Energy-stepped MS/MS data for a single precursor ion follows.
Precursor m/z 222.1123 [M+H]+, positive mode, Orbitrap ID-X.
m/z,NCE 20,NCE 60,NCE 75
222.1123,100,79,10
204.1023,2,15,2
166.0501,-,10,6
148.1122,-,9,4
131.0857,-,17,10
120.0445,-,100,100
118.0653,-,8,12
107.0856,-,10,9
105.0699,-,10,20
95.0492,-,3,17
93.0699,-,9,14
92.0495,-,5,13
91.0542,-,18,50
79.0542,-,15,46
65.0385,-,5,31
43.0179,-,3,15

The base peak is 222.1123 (C12H16NO3+) when the collision energy is low and 120.0445 (C7H6NO+) when it is high.
Q: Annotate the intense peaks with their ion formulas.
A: 204.1023 C12H14NO2+; 120.0445 C7H6NO+; 118.0653 C8H8N+; 92.0495 C6H6N+
Q: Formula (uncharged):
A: C12H15NO3
Q: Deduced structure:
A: CC1(C)CCc2[nH]c(=O)c(C(=O)O)cc2C1
